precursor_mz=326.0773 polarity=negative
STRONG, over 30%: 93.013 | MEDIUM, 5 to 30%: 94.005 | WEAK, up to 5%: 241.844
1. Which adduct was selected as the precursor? [M-H]-
2. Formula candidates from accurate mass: C9H16ClF2N7S (+0.4 ppm), C14H15F2N3O2S (-2.2 ppm), C15H16F2NO3P (+3.0 ppm), C22H11F2N (-4.2 ppm), C12H14F5N3S (+5.2 ppm); 68 CHNOPSFCl formulas within 10 ppm
3. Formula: C14H15F2N3O2S
4. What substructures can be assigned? sulfonamide; benzene ring; pyrazole; aryl fluoride
5. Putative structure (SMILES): Cn1nccc1S(=O)(=O)NC1(c2c(F)cccc2F)CCC1
6. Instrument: Bruker timsTOF Pro 2
7. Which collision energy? 60 eV
8. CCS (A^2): 171.7
